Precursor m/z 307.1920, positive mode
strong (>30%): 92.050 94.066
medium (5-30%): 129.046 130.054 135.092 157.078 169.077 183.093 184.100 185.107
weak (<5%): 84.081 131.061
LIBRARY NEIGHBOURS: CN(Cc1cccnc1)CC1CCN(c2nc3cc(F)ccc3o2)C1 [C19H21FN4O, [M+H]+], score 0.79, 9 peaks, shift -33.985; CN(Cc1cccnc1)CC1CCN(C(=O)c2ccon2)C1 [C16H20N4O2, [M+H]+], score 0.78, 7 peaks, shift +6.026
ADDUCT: [M+H]+
CANDIDATE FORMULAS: C19H22N4 (+0.9 ppm), C16H31FS2 (-1.3 ppm), C15H27FO5 (+1.5 ppm), C18H27ClN2 (-5.1 ppm); 17 CHNOPSFCl formulas within 10 ppm
FORMULA: C19H22N4
FRAGMENTS: 183.093 C12H11N2+, 94.066 C6H8N+, 92.050 C6H6N+
SMILES: c1(C#N)ccc(N2CCC(CN(C)Cc3cccnc3)C2)cc1
INSTRUMENT: Bruker timsTOF Pro 2
COLLISION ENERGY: 40 eV
CCS: 170.8
